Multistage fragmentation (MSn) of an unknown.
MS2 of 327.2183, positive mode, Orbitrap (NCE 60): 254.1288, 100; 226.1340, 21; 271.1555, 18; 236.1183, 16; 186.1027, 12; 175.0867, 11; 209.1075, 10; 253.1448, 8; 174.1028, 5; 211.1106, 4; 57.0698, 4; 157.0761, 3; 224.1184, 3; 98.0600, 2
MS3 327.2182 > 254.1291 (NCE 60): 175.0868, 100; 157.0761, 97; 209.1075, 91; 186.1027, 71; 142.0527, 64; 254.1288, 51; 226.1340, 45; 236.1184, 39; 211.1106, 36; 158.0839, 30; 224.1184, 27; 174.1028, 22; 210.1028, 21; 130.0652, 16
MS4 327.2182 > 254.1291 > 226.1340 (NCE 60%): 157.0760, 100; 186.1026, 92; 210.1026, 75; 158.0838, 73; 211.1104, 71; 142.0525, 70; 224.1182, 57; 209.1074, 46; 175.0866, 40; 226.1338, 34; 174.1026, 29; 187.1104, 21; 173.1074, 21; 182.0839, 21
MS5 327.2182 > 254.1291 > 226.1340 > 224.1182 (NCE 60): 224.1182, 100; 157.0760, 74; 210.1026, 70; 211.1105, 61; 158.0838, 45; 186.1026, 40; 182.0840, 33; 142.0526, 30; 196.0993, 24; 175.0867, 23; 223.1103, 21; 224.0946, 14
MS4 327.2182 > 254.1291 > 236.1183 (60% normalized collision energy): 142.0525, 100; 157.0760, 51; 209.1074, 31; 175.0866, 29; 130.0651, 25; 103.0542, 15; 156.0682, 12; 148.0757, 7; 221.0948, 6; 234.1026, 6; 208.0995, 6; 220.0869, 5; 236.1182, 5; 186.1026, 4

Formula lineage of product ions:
C19H27N4O+ -(C4H11N)-> C15H16N3O+ -(CO)-> C14H16N3+ -(H2)-> C14H14N3+
C19H27N4O+ -(C4H11N)-> C15H16N3O+ -(H2O)-> C15H14N3+
Precursor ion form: [M+H]+. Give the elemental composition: C19H26N4O. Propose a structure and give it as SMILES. Cc1cc(C)c2ccc(N3CCC(C(=O)NC(C)(C)C)C3)nc2n1.
